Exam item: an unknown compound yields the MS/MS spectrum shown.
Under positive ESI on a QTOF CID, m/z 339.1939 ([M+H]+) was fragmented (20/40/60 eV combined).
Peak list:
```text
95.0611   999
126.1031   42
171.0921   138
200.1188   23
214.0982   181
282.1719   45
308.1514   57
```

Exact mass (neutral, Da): 338.1855. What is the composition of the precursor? C18H23N6O+. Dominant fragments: 308.1514 C17H18N5O+, 214.0982 C12H12N3O+, 171.0921 C11H11N2+, 126.1031 C6H12N3+, 95.0611 C5H7N2+. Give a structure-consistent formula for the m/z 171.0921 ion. C11H11N2+. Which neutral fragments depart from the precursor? CH5N (methylamine) to 308.1514. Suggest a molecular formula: C18H22N6O. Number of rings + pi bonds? 11. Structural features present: urea; benzene ring; pyrazole. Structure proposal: CN(Cc1cnn(C)c1)C(=O)NCCc1ccn(-c2ccccc2)n1. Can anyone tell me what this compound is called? 3-methyl-3-[(1-methyl-1H-pyrazol-4-yl)methyl]-1-[2-(1-phenyl-1H-pyrazol-3-yl)ethyl]urea.
